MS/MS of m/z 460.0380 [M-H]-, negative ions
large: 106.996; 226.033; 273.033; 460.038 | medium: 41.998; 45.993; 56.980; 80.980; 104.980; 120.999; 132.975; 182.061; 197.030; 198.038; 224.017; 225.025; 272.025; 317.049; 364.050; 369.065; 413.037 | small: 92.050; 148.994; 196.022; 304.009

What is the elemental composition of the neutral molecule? C18H15N5O6S2. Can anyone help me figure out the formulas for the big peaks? 413.037 C18H13N4O4S2-; 132.975 C7HOS-; 120.999 C6H3NS-; 106.996 C6H3S-; 104.980 C6HS-; 80.980 C4HS-; 45.993 NO2-; 41.998 CNO-. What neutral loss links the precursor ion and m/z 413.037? HNO2. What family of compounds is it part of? Benzenoids > Benzene and substituted derivatives > Benzenesulfonamides. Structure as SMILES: COc1nccnc1NS(=O)(=O)c1ccc(NC(=O)C=Cc2ccc([N+](=O)[O-])s2)cc1. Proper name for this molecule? Necrosulfonamide. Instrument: Orbitrap ID-X, MSn scans merged into one pseudo-MS2. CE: NCE 20/30/40/60 merged.
